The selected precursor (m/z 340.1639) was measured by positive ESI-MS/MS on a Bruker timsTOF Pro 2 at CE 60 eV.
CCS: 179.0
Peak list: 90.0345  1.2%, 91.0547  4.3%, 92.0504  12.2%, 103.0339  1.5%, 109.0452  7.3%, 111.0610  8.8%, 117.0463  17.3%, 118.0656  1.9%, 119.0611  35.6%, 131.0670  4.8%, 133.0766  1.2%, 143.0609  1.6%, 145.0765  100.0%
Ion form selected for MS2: [M+H]+. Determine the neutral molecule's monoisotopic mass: 339.1558. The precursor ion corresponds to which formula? C17H21F3N3O+. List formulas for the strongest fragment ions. 145.0765 C9H9N2+, 111.0610 C7H8F+, 109.0452 C7H6F+. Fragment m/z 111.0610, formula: C7H8F+. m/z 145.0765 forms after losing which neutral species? C8H12F3NO. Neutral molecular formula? C17H20F3N3O. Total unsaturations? 8. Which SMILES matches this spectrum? Cc1cccc2nc(CNC(=O)C3CCCC(C(F)(F)F)C3)cn12.
